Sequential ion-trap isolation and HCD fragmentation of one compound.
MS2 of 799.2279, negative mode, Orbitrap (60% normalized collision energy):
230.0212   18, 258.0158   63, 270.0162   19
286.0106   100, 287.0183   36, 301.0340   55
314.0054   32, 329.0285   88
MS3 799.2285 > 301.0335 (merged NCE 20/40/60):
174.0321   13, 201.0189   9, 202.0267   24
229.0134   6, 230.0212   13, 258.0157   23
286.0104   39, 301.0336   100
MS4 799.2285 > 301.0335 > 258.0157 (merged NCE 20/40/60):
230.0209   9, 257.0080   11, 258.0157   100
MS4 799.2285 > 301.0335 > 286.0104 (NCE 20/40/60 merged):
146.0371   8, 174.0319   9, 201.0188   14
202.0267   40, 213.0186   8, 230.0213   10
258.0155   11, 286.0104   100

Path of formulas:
C35H43O21- -(C20H34O14)-> C15H9O7- -(C2H3O)-> C13H6O6-
C35H43O21- -(C20H34O14)-> C15H9O7- -(CH3)-> C14H6O7-
Adduct	[M-H]-
Formula	C35H44O21
Smiles	COc1cc(-c2oc3cc(O)c(OC)c(O)c3c(=O)c2OC2OC(COC3OC(C)C(O)C(O)C3O)C(O)C(O)C2OC2OC(C)C(O)C(O)C2O)ccc1O
